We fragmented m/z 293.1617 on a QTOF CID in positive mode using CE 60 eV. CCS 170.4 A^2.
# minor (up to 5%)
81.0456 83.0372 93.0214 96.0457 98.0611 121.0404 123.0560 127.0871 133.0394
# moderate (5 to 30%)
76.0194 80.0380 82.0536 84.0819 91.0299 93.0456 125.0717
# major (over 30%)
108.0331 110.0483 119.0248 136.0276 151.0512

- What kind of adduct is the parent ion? [M+H]+
- Monoisotopic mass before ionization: 292.1535
- Based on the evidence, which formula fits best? C14H20N4O3
- Suggested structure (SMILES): COc1ccc(NC(=O)NC2CCN(C(C)=O)CC2)cn1
